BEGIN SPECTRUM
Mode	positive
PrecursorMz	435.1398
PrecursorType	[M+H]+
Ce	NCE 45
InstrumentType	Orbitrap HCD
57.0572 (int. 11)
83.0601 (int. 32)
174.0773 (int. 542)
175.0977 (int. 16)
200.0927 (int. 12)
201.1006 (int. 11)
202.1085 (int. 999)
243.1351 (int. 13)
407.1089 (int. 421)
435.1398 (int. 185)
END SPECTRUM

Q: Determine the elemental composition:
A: C19H20F2N6O2S
Q: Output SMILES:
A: C1C(N(C)S(=O)(=O)c2cc(F)cc(F)c2)CN1c1ccc2nnc(C3CCC3)n2n1
